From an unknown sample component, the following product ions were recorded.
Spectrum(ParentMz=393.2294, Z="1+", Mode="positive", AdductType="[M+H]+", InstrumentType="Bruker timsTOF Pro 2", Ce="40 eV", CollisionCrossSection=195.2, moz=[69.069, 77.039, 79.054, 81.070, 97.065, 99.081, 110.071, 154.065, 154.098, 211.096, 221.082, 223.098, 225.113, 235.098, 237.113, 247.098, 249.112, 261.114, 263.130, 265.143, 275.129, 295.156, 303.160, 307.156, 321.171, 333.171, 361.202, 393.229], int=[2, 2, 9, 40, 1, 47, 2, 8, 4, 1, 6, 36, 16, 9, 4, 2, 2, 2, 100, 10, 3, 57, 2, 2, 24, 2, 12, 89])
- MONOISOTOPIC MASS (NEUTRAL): 392.2212
- Write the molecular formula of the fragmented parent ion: C23H29N4O2+
- Major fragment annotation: 295.156 C17H19N4O+, 263.130 C16H15N4+, 223.098 C13H11N4+, 99.081 C6H11O+, 81.070 C6H9+
- Can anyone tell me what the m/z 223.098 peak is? C13H11N4+
- What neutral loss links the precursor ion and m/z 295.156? C6H10O
- Formula: C23H28N4O2
- Ring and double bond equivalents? 12
- Substructure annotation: methoxy; aniline nitrogen; benzene ring
- Structure, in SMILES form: COC1(C)CN(c2nnc(-c3cccc4ccccc34)n2CC2CCCCO2)C1
